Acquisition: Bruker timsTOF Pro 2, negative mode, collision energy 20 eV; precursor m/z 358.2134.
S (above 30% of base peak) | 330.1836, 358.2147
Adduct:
[M-H]-
Neutral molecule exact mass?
359.2209
Candidate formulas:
C20H29N3O3 (-0.6 ppm), C13H29N9OS (-2.5 ppm), C15H29F4N3O2 (+3.0 ppm), C19H34ClNO3 (-5.7 ppm), C14H31F2N3O5 (-7.0 ppm); 27 CHNOPSFCl formulas within 10 ppm
Suggest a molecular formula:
C20H29N3O3
Major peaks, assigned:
330.1836 C18H24N3O3-
Identify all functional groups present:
amide, tertiary amine, benzene ring, pyrrolidine
Propose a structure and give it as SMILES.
C1CC(C(=O)NC2(CNC(=O)c3ccccc3OCC)CCC2)CN1C
